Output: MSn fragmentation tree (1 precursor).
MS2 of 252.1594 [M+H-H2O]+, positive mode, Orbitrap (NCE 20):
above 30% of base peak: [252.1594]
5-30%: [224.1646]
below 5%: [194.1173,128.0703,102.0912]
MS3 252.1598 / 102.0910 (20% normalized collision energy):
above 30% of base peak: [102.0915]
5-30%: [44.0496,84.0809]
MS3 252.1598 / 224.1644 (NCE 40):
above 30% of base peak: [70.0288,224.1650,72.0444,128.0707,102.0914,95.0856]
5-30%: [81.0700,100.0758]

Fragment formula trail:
C14H22NO3+, minus C9H10O2 gives C5H12NO+
C14H22NO3+, minus CO gives C13H22NO2+
{"formula": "C14H23NO4", "smiles": "C1CCC(CC(=O)O)(CC(=O)N2CCOCC2C)C1"}
